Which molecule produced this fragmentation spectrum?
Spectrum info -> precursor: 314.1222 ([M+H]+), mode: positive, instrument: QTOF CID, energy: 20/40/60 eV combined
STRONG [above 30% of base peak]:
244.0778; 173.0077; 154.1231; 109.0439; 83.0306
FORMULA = C15H20FNO3S
GROUPS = sulfonamide; benzene ring; aryl fluoride
SMILES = Cc1cc(S(=O)(=O)N(CC2CCOC2)C2CC2)ccc1F
NAME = N-cyclopropyl-4-fluoro-3-methyl-N-[(oxolan-3-yl)methyl]benzene-1-sulfonamide
